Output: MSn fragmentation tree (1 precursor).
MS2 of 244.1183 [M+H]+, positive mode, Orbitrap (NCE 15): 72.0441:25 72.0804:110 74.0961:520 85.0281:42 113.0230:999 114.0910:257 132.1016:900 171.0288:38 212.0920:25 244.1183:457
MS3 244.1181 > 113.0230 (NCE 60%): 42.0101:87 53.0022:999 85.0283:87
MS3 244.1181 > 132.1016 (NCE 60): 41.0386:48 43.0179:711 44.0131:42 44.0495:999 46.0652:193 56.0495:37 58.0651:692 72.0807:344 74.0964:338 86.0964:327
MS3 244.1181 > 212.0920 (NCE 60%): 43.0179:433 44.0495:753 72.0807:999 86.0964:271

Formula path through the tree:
C11H18NO5+ -(C6H13NO2)-> C5H5O3+
C11H18NO5+ -(C5H4O3)-> C6H14NO2+
C11H18NO5+ -(CH4O)-> C10H14NO4+
1. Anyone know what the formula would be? C11H17NO5
2. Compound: Tepilamide
3. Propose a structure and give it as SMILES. CCN(CC)C(=O)COC(=O)C=CC(=O)OC
